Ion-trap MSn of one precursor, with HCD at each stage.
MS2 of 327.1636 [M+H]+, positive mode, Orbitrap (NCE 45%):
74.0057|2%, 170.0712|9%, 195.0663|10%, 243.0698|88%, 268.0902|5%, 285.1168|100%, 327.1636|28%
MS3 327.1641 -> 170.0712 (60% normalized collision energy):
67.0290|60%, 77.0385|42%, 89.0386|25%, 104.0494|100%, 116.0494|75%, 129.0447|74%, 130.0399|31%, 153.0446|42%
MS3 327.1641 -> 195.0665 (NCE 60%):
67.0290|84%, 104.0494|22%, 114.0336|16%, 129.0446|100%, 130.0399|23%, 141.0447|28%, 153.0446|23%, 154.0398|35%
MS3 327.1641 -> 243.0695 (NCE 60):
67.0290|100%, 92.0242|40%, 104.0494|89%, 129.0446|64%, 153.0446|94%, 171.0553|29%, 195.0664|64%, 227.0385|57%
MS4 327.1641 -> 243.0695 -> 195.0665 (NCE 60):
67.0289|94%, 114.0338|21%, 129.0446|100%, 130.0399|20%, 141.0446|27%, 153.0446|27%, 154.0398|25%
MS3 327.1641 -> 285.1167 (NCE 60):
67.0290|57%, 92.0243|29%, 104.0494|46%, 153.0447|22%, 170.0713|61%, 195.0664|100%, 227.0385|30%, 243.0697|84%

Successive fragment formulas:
C18H23N4S+ -(C6H12)-> C12H11N4S+ -(CH4S)-> C11H7N4+
C18H23N4S+ -(C3H6)-> C15H17N4S+
Q: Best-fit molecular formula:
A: C18H22N4S
Q: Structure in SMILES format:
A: CCCN(CCC)c1nc(SC)nc(-c2ccccc2)c1C#N
